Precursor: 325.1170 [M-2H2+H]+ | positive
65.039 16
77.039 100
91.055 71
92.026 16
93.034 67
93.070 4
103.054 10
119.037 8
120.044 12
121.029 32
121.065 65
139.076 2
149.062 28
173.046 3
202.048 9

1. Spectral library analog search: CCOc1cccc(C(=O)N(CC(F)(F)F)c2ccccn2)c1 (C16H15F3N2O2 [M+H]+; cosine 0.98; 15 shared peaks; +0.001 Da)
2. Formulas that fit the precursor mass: C11H25FN4O2S2 (+2.2 ppm), C18H20N2O4 (-3.9 ppm), C14H24N4OS2 (+5.7 ppm), C16H25O5P (-8.9 ppm), C13H28O5S2 (+9.8 ppm); 49 CHNOPSFCl formulas within 10 ppm
3. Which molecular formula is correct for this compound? C18H20N2O4
4. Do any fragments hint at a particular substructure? 91.055 = benzyl/tropylium; 77.039 = phenyl
5. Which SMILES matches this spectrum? COc1ccccc1CC(C)(C)NC(=O)c1cccc(C(=O)O)n1
6. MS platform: Bruker timsTOF Pro 2
7. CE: 60 eV
8. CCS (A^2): 170.2
